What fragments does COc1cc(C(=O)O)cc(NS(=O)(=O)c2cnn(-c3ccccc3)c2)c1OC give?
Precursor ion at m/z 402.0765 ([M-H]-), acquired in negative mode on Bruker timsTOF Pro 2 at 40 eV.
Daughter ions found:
'136.0398': 86, '141.0459': 51, '143.0613': 158, '180.0301': 45, '207.0235': 163, '236.0824': 28, '264.0780': 53, '300.0460': 148, '328.0397': 1000, '343.0633': 62
CCS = 191.8
